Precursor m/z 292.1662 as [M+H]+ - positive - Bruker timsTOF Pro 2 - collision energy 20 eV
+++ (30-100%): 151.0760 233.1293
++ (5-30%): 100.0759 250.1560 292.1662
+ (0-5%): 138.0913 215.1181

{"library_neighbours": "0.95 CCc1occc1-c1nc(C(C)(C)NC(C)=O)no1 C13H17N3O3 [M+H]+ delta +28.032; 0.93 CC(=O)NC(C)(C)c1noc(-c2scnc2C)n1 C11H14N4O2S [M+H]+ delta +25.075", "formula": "C15H21N3O3", "fragments": "250.1560 C13H20N3O2+, 233.1293 C13H17N2O2+, 100.0759 C5H10NO+", "neutral_losses": "C2H2O (ketene) to 250.1560", "smiles": "c1(C(C)(C)NC(C)=O)noc(-c2cc(C(C)C)oc2C)n1"}
